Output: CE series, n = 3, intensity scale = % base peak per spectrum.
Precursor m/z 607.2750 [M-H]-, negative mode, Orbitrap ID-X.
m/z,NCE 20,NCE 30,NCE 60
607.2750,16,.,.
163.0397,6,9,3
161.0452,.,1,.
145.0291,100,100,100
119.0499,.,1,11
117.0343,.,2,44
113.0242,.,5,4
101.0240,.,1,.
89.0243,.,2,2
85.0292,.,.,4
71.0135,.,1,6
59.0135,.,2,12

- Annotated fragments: 145.0291 C9H5O2-, 119.0499 C8H7O-, 117.0343 C8H5O-, 59.0135 C2H3O2-
- Elemental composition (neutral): C31H44O12
- Proper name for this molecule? ligurobustoside C
- Resolved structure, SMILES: CC(C)=CCCC(C)=CCOC1OC(CO)C(OC(=O)C=Cc2ccc(O)cc2)C(OC2OC(C)C(O)C(O)C2O)C1O
